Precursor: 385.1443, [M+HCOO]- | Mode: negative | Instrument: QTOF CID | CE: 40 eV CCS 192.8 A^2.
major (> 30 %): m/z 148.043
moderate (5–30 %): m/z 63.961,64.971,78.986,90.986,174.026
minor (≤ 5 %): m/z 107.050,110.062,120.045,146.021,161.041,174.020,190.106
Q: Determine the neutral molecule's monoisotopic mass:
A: 340.1457
Q: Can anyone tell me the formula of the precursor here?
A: C17H25N2O6S-
Q: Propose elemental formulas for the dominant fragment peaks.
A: 148.043 C5H10NO2S-, 90.986 C2H3O2S-, 78.986 CH3O2S-, 64.971 HO2S-, 63.961 O2S-
Q: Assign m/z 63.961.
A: O2S-
Q: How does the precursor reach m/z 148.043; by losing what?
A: C12H15NO4
Q: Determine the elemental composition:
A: C16H24N2O4S
Q: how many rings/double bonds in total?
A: 6
Q: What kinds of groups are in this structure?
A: methoxy; urea; benzene ring
Q: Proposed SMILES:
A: CCC(NC(=O)NCC1CCS(=O)(=O)C1)c1ccc(OC)cc1
